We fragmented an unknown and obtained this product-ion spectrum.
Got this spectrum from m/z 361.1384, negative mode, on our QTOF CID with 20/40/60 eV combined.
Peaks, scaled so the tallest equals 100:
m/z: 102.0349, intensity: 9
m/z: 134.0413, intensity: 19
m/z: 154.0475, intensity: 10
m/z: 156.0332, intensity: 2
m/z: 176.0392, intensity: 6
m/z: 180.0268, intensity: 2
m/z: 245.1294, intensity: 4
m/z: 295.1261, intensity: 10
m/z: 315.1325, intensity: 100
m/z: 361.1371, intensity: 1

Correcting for [M+HCOO]-, the parent compound comes out at 361.1384 - 44.9982 = 316.1402 Da.
A 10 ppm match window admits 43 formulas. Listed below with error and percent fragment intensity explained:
C15H19F3N2O2 +1.1 ppm, 99%
C10H17FN8O3 -1.8 ppm, 100%
C13H16N8O2 +1.8 ppm, 100%
C11H15F3N8 +9.6 ppm, 100%
Fragment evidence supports C15H19F3N2O2 and C13H16N8O2 equally; accepted formula C15H19F3N2O2 at +1.1 ppm with RDBE 6.
Identify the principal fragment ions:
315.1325 C15H18F3N2O2-, loss of formic acid from the adduct (CH2O2)
295.1261 C15H17F2N2O2-, loss of CH3FO2
154.0475 C8H6F2N-, loss of C8H14FNO4
134.0413 C8H5FN-, loss of C8H15F2NO4
102.0349 C7H4N-, loss of C9H16F3NO4
Cleavage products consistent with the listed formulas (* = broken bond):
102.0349 *NC(*)c1ccccc1
The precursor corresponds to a C15H19F3N2O2 species with structure C(=O)(NC(c1ccccc1)C(F)(F)F)NC1(C)CCOCC1.
